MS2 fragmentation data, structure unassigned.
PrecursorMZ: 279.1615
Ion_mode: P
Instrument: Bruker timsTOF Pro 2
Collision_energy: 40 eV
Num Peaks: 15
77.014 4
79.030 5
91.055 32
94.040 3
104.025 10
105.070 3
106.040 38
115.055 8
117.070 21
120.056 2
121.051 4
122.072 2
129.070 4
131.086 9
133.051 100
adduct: [M+H]+
neutral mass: 278.1531
precursor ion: C17H19N4+
fragments: 133.051 C6H5N4+; 131.086 C10H11+; 117.070 C9H9+; 115.055 C9H7+; 106.040 C5H4N3+; 104.025 C5H2N3+; 91.055 C7H7+; 79.030 C4H3N2+
diagnostic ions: 91.055 = benzyl/tropylium
formula: C17H18N4
rdbe: 11
groups: nitrile; benzene ring; piperidine
smiles: N1(c2cnc(C#N)cn2)CCC(c2ccccc2)CC1C
